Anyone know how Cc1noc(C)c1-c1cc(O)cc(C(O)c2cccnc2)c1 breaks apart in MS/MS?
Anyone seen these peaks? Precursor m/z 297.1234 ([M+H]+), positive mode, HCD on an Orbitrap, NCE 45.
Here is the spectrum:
medium (5-30%) at m/z 267.076, 238.086, 237.102, 236.095, 235.087, 228.102, 222.079, 196.076, 190.086, 167.073, 121.101, 121.065, 93.070, 43.018.
large (>30%) at m/z 297.124, 256.097, 210.091, 148.076, 108.044, 80.049.
